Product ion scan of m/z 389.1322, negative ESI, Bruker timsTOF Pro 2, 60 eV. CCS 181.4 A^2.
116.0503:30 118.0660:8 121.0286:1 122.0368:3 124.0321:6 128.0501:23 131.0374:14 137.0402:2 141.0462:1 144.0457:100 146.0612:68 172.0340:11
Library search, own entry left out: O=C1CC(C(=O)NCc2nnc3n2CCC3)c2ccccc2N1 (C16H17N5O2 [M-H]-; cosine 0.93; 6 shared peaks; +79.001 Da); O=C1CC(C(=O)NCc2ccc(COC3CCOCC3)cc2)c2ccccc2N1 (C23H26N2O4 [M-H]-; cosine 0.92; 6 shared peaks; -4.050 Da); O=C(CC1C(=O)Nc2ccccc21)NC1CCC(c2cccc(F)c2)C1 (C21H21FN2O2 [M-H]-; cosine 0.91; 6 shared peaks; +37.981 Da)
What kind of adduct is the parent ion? [M-H]-
Neutral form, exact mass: 390.1391
Possible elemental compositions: C20H20F2N2O4 (+0.9 ppm), C12H27FN4O5S2 (-3.1 ppm), C20H23ClF4O (+5.4 ppm); 136 CHNOPSFCl formulas within 10 ppm
So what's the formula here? C20H20F2N2O4
Write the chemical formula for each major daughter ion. 146.0612 C9H8NO-; 144.0457 C9H6NO-; 131.0374 C8H5NO-; 128.0501 C9H6N-; 116.0503 C8H6N-
Which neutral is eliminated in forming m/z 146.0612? C11H11F2NO3
Top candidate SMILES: C1(C(=O)NCCc2ccc(OC)c(OC(F)F)c2)CC(=O)Nc2ccccc21
